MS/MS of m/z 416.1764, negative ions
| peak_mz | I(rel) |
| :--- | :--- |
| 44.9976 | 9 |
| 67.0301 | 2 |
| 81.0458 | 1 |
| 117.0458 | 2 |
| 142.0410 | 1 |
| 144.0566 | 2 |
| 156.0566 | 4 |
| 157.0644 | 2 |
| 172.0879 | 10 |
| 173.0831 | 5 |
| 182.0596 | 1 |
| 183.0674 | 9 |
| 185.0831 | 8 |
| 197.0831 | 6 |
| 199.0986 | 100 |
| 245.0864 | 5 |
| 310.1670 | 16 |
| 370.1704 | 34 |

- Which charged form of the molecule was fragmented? [M+HCOO]-
- Formula: C19H25N5OS
- Any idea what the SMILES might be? O=C(Cn1ccnc1-c1ccnc(N2CCSCC2)c1)NC1CCCC1
- Instrument: Orbitrap ID-X, MSn scans merged into one pseudo-MS2
- Which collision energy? NCE 15/20/40/60 merged
